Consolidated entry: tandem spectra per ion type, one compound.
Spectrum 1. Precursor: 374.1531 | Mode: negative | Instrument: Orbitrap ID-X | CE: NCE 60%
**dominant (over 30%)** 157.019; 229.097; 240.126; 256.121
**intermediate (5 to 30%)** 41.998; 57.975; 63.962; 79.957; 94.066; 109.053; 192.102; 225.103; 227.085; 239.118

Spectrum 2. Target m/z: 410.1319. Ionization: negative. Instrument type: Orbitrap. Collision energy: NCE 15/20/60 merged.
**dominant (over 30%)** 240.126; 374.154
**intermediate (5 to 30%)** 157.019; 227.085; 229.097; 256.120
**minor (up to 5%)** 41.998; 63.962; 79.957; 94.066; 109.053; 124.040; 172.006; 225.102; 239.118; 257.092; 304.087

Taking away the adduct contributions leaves 375.1604 from 374.1531 as [M-H]-; 375.1625 from 410.1319 as [M+Cl]-.
Question: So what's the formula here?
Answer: C19H25N3O3S
Question: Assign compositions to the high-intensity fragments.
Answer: from the [M-H]- precursor, 240.126 C15H16N2O-, 239.118 C15H15N2O-, 227.085 C10H15N2O2S-, 157.019 C6H7NO2S-, 63.962 O2S-
Question: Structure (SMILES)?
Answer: [nH]1c(C)c(S(=O)(=O)N2CCCC2)c(C)c1C(=O)Nc1cccc(C)c1C
Question: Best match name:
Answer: N-(2,3-DIMETHYLPHENYL)-3,5-DIMETHYL-4-(PYRROLIDINE-1-SULFONYL)-1H-PYRROLE-2-CARBOXAMIDE
